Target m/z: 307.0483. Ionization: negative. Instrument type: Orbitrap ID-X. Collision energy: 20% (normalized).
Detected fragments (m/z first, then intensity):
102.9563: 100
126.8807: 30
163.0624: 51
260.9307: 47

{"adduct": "[M+Cl]-", "formula": "C9H13ClN6O2", "smiles": "Cc1ncc(CNC(=O)N(CCCl)N=O)c(N)n1", "name": "Nimustine"}
